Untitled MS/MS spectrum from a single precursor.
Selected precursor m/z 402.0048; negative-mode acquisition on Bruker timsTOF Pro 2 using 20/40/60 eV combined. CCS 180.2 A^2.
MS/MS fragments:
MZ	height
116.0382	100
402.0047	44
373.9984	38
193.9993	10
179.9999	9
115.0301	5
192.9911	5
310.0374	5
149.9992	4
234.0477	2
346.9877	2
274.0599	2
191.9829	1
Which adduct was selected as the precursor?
[M-H]-
Give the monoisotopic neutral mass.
403.0118
Composition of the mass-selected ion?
C14H8ClF3N5O2S-
Elemental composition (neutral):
C14H9ClF3N5O2S
Output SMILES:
O=S(=O)(Nc1ccc(Cl)c(C(F)(F)F)c1)c1cccc(-n2cnnn2)c1
